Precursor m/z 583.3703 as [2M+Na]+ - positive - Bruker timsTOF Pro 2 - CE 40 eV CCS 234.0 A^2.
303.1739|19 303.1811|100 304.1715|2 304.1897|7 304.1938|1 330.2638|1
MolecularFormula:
C14H24N4O2
